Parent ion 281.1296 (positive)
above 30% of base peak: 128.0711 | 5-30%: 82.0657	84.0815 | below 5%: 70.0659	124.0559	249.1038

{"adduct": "[M+H]+", "neutral_mass": "280.1223", "formula": "C14H17FN2O3", "groups": "amide; methoxy; carbamate; benzene ring; pyrrolidine; aryl fluoride", "smiles": "COC(=O)N1CCCC1C(=O)Nc1ccc(F)cc1C", "name": "methyl 2-[(4-fluoro-2-methylphenyl)carbamoyl]pyrrolidine-1-carboxylate", "instrument": "Bruker timsTOF Pro 2", "collision_energy": "20/40/60 eV combined", "ccs": "162.9"}
